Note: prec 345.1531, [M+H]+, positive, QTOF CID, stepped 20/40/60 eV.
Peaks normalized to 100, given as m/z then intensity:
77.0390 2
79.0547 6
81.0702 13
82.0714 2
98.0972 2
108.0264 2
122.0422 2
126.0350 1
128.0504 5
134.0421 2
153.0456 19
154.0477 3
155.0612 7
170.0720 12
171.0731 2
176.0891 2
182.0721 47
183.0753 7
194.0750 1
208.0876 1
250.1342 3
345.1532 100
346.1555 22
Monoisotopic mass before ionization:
344.1449
What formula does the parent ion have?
C18H19F2N4O+
Give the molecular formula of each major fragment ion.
155.0612 C7H8FN2O+; 153.0456 C7H6FN2O+; 128.0504 C6H7FNO+; 81.0702 C6H9+; 79.0547 C6H7+
The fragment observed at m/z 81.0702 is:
C6H9+
Anyone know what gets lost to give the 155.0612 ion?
C11H11FN2
Deduce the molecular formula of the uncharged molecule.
C18H18F2N4O
Index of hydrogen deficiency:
11
Which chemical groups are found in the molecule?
amide; aniline nitrogen; nitrile; benzene ring; pyridine; pyrrolidine
Predicted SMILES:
CC1CC(CNc2nc3ccccc3cc2C#N)CN1C(=O)C(F)F
